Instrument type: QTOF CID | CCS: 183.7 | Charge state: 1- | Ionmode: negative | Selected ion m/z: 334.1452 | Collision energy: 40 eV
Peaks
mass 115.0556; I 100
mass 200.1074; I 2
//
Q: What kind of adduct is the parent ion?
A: [M-H]-
Q: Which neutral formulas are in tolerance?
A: C21H21NO3 (+1.0 ppm), C18H22FNO4 (-2.4 ppm), C19H18FN5 (-6.4 ppm), C9H18F5N7O (+9.5 ppm); 44 CHNOPSFCl formulas within 10 ppm
Q: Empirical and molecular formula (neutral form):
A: C21H21NO3
Q: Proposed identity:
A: 4-[(1-{2',3'-dihydrospiro[cyclopropane-1,1'-inden]-3-yl}-N-methylformamido)methyl]benzoic acid
Q: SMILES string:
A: CN(Cc1ccc(C(=O)O)cc1)C(=O)C1CC12CCc1ccccc12
